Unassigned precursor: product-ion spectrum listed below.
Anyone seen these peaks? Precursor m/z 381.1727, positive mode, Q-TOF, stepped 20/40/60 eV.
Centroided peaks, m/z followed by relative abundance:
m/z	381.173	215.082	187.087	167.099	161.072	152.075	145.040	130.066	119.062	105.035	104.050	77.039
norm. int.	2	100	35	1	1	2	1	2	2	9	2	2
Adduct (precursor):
[M+H]+
What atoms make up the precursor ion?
C21H22FN4O2+
Neutral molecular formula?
C21H21FN4O2
Double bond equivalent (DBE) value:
13
Compound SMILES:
CN1CCN(C(=O)CCCc2nnc(-c3ccccc3)o2)c2cc(F)ccc21
What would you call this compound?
1-(7-fluoro-4-methyl-1,2,3,4-tetrahydroquinoxalin-1-yl)-4-(5-phenyl-1,3,4-oxadiazol-2-yl)butan-1-one
